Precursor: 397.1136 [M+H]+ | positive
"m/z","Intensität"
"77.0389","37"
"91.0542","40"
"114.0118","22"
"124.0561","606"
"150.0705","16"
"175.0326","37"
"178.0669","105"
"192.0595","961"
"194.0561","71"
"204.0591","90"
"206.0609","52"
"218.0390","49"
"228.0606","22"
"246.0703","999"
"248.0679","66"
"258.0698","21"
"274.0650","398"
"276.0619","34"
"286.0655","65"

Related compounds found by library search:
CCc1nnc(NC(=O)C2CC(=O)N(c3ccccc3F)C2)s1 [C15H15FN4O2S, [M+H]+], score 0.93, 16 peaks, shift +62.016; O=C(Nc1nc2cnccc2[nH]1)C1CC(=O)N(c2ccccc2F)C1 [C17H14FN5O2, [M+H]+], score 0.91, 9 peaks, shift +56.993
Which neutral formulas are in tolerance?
C20H17FN4O2S (+1.8 ppm), C12H18F6N4O2S (+2.2 ppm), C13H21ClN4O8 (+3.9 ppm), C19H19ClF6 (-4.1 ppm), C24H17N2O2P (+9.0 ppm); 194 CHNOPSFCl formulas within 10 ppm
Anyone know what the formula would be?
C20H17FN4O2S
Precursor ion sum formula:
C20H18FN4O2S+
Which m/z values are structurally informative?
91.0542 = benzyl/tropylium; 77.0389 = phenyl
Annotation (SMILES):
c1cccc(N2CC(C(=O)Nc3nnc(Cc4ccccc4)s3)CC2=O)c1F
Known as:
N-(5-benzyl-1,3,4-thiadiazol-2-yl)-1-(2-fluorophenyl)-5-oxopyrrolidine-3-carboxamide
Instrument:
Bruker timsTOF Pro 2
CE:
40 eV
CCS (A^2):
195.1
